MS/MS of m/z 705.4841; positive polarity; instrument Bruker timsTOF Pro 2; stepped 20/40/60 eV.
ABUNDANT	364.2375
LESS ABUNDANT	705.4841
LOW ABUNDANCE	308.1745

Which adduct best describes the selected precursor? [2M+Na]+
Exact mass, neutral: 341.2467
Which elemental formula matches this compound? C21H31N3O
What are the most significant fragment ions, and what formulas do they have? 308.1745 C17H23N3NaO+
Assigned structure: CC(C)(C)n1nc(C(=O)Nc2c(C)cccc2C(C)C)cc1C(C)C
